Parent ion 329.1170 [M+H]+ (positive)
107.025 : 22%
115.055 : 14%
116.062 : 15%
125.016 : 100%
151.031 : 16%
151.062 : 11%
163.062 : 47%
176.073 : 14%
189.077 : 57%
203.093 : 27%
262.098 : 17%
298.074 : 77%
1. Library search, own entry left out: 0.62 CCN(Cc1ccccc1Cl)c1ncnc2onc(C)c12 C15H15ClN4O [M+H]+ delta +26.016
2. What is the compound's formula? C17H17ClN4O
3. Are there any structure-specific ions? 125.016 = chlorobenzyl
4. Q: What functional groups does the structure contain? benzene ring, pyrrolidine, pyrimidine, aryl chloride
5. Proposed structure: c1(C)noc2ncnc(N3CCCC3Cc3ccccc3Cl)c12
6. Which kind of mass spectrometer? Bruker timsTOF Pro 2
7. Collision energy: 40 eV
8. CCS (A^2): 168.9
